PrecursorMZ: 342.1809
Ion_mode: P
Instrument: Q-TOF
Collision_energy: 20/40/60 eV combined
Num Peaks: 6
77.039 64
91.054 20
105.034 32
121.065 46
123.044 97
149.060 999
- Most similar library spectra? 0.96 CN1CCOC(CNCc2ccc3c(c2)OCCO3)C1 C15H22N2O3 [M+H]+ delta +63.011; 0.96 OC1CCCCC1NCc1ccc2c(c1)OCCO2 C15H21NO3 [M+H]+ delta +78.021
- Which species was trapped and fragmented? [M+H]+
- State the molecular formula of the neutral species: C19H23N3O3
- how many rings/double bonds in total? 10
- Structure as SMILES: Cc1nn(Cc2ccc3c(c2)OCCO3)c(C)c1C1CCCC(=O)N1
